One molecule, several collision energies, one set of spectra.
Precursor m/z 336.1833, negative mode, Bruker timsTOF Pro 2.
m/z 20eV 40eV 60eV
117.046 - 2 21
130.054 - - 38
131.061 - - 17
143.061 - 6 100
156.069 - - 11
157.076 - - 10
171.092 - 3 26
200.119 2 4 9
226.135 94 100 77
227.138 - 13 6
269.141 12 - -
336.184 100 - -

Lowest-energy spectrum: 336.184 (C19H22N5O-) on top. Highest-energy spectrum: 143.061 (C9H7N2-) on top.
So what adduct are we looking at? [M-H]-. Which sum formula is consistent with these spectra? C19H23N5O. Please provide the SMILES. CC(c1nc(C2CC2)no1)N1CCCC(c2nc3ccccc3[nH]2)C1. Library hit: 2-{1-[1-(3-cyclopropyl-1,2,4-oxadiazol-5-yl)ethyl]piperidin-3-yl}-1H-1,3-benzodiazole.
